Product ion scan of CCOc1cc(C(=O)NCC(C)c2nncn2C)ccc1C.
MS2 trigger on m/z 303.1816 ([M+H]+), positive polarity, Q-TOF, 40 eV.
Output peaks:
163.076:100 124.087:27 135.045:25 135.081:25 91.055:20 107.050:9 79.055:8 77.040:6 105.070:6 115.055:4 106.042:3 107.086:3
